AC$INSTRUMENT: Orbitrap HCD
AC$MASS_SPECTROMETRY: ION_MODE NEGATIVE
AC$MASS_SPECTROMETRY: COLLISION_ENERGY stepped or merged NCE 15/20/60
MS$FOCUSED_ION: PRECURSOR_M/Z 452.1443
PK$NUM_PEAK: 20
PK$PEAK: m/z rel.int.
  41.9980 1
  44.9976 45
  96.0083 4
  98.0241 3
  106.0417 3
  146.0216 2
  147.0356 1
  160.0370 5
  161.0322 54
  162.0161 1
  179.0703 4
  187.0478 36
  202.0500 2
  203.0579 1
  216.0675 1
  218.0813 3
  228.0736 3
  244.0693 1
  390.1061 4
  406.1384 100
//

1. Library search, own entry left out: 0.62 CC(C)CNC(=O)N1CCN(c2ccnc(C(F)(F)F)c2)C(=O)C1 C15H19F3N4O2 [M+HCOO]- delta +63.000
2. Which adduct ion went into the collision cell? [M+HCOO]-
3. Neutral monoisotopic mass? 407.1457
4. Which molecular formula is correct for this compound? C20H20F3N3O3
5. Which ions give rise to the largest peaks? 406.1384 C20H19F3N3O3-, 390.1061 C19H15F3N3O3-
6. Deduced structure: N1(C(=O)CCc2ccc(OC)cc2)CCN(c2ccnc(C(F)(F)F)c2)C(=O)C1
7. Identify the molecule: 4-[3-(4-Methoxyphenyl)propanoyl]-1-[2-(trifluoromethyl)pyridin-4-yl]piperazin-2-one
